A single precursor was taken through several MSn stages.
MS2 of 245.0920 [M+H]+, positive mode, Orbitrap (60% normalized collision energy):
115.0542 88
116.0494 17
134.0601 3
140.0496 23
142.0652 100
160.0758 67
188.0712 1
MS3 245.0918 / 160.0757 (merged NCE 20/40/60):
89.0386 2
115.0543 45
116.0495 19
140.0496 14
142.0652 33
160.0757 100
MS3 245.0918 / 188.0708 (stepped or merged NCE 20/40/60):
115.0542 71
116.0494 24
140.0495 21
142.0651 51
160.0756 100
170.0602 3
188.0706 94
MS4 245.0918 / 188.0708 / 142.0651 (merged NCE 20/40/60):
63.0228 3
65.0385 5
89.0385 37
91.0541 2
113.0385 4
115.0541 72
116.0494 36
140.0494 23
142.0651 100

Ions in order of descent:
C13H13N2O3+, minus C2H3NO gives C11H10NO2+, minus CH2O2 gives C10H8N+
1. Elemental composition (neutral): C13H12N2O3
2. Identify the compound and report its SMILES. Cc1cc(C(=O)NCC(=O)O)nc2ccccc12
